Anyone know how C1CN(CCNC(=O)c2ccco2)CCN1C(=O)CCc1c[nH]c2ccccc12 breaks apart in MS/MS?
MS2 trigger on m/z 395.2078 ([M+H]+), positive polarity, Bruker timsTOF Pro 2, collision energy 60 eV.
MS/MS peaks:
87.0929=3% C4H11N2+;95.0134=100% C5H3O2+;103.0549=4%;113.1080=2% C6H13N2+;130.0657=93% C9H8N+;138.0558=75% C7H8NO2+
